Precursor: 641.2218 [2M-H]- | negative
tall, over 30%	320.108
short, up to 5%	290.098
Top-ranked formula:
C15H19N3O3S
Which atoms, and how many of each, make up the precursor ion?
C30H37N6O6S2-
Double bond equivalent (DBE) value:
8
Instrument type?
Bruker timsTOF Pro 2
Collision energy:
20 eV
Collision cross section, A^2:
253.9
